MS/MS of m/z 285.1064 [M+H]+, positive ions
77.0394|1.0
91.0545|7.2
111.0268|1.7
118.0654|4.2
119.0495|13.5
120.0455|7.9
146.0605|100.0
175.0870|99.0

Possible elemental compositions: C16H16N2OS (+2.8 ppm), C8H20N4O3S2 (+5.1 ppm), C11H16F4N2S (+7.4 ppm); 31 CHNOPSFCl formulas within 10 ppm. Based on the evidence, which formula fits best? C16H16N2OS. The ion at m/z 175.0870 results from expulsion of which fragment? C6H6S. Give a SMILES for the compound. N#Cc1ccccc1OCCN1CCc2sccc2C1. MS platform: Bruker timsTOF Pro 2. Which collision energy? 40 eV. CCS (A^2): 162.5.
